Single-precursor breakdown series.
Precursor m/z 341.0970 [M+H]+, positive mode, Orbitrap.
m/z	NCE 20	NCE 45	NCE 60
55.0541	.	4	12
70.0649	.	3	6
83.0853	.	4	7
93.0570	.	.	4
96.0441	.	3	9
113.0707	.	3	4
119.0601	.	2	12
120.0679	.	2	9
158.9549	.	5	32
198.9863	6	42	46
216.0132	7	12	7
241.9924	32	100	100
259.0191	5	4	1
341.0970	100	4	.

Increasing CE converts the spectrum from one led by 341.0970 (C14H22BrN4O+) to one led by 241.9924 (C8H9BrN3O+).
What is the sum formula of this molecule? C14H21BrN4O
Identify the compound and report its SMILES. O=C(NC1CCCCC1)N1CC(Cn2cc(Br)cn2)C1
